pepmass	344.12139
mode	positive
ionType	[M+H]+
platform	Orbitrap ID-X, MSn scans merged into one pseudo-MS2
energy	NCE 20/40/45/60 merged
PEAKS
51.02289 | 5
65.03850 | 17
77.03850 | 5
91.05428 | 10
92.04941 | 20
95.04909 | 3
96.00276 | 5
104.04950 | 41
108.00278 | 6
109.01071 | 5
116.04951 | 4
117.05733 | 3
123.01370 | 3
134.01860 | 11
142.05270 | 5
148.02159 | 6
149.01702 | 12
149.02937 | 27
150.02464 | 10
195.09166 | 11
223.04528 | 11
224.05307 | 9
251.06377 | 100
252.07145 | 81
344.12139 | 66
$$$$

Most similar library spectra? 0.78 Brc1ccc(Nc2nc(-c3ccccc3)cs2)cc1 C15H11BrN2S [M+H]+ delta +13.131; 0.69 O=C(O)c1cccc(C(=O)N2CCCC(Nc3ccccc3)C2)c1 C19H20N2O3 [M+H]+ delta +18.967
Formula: C21H17N3S
What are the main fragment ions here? 252.07145 C15H12N2S+; 251.06377 C15H11N2S+; 92.04941 C6H6N+; 77.03850 C6H5+
Informative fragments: 77.03850 = phenyl
Functional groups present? benzene ring, pyridine, thiazole
Tentative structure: c1ccc(N=c2scc(-c3ccccc3)n2Cc2cccnc2)cc1
